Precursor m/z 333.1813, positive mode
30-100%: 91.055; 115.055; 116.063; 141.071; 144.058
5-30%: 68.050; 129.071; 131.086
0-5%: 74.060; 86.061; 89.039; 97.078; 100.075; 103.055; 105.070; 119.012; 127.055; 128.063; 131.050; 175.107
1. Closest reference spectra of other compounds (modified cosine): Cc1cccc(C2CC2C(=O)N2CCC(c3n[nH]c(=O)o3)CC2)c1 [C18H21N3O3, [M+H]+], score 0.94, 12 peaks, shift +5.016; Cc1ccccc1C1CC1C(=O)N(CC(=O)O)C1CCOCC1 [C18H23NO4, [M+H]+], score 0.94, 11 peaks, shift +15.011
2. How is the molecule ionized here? [M+H]+
3. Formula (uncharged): C18H24N2O4
4. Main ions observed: 144.058 C10H8O+, 141.071 C11H9+, 116.063 C9H8+, 115.055 C9H7+, 91.055 C7H7+
5. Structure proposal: Cc1ccccc1C1CC1C(=O)N1CC(O)C(N(C)CC(=O)O)C1
6. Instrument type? Bruker timsTOF Pro 2
7. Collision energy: 60 eV
8. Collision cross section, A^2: 180.9
